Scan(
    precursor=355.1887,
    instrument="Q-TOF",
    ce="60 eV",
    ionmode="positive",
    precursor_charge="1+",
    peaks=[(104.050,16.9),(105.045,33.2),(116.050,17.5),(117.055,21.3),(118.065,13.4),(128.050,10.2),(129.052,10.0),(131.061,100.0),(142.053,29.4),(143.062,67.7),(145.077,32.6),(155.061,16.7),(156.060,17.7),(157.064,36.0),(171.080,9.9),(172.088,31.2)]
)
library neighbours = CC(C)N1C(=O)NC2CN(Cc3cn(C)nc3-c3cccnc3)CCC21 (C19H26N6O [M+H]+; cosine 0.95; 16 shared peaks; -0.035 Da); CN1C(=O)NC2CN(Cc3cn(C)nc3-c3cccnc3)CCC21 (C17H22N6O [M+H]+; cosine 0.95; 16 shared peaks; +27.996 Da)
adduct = [M+H]+
neutral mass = 354.1804
formula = C18H22N6O2
fragments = 172.088 C10H10N3+; 145.077 C9H9N2+; 143.062 C9H7N2+; 131.061 C8H7N2+; 105.045 C6H5N2+
smiles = Cc1noc(C2CN(Cc3cn(C)nc3-c3cccnc3)CC(C)O2)n1
